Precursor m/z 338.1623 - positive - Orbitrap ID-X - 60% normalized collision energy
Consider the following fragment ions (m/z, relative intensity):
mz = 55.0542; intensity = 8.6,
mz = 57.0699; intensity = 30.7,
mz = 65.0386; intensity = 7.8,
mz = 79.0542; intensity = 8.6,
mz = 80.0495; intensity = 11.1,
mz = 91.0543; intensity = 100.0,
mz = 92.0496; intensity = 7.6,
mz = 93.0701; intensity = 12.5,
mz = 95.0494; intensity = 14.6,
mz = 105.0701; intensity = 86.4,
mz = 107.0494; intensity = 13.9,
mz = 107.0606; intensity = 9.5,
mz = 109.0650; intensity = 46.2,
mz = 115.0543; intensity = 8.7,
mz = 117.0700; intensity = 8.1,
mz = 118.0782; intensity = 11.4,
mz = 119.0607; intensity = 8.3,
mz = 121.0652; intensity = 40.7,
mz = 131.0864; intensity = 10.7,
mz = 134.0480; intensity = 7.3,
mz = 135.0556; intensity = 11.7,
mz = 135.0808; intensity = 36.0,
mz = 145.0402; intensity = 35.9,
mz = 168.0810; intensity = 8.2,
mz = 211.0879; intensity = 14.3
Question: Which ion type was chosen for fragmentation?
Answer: [M+H]+
Question: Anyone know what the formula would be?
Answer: C18H19N5O2
Question: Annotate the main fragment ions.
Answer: 135.0808 C9H11O+; 105.0701 C8H9+; 57.0699 C4H9+
Question: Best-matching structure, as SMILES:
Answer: CC(C)(C)c1ccc(Oc2nnnn2-c2ccc(C(N)=O)cc2)cc1
